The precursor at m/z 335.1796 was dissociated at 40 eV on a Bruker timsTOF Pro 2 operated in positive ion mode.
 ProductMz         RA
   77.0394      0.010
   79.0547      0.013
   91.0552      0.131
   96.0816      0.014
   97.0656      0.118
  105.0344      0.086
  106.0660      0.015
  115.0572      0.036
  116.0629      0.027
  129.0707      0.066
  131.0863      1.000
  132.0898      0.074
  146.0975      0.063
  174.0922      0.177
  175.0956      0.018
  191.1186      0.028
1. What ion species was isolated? [M+H]+
2. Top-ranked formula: C18H26N2O2S
3. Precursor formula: C18H27N2O2S+
4. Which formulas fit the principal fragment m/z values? 174.0922 C11H12NO+; 131.0863 C10H11+; 91.0552 C7H7+
5. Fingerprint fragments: 91.0552 = benzyl/tropylium
6. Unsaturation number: 7
7. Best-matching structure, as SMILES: CSC1(CNC(=O)N2CCCC2c2ccccc2)CCOCC1
